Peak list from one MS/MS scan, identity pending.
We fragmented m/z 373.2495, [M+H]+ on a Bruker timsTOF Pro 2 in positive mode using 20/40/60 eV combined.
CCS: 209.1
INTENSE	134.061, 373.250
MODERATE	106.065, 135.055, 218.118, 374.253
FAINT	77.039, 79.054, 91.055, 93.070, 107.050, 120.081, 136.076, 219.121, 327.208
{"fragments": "327.208 C20H27N2O2+, 218.118 C13H16NO2+, 134.061 C8H8NO+, 106.065 C7H8N+, 77.039 C6H5+", "diagnostic_ions": "77.039 = phenyl", "formula": "C22H32N2O3", "smiles": "C(C)OC1CC2(CCN(C(=O)c3ccc(NC(=O)CC(C)C)c(C)c3)C2)C1"}
